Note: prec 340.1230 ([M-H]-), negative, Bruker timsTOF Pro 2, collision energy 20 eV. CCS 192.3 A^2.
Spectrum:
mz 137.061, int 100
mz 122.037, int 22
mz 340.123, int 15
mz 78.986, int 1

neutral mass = 341.1297
formula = C16H23NO5S
fragments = 137.061 C8H9O2-, 122.037 C7H6O2-
smiles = COc1cc(C)ccc1OCCC(=O)NC1(C)CCS(=O)(=O)C1
name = 3-(2-methoxy-4-methylphenoxy)-N-(3-methyl-1,1-dioxo-1lambda6-thiolan-3-yl)propanamide
